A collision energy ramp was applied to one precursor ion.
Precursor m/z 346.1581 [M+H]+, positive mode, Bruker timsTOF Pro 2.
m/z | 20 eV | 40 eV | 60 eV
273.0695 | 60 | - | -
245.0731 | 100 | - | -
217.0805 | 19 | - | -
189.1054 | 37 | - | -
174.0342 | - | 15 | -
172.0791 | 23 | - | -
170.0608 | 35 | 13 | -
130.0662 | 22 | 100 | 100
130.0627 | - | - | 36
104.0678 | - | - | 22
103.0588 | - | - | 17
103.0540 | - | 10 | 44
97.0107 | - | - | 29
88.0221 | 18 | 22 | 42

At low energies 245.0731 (C13H13N2OS+) dominates the spectrum; 130.0662 (C9H8N+) does so at high energies.
{"formula": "C18H23N3O2S", "smiles": "CCC(C)NC(=O)C1CSCN1C(=O)Cc1c[nH]c2ccccc12"}
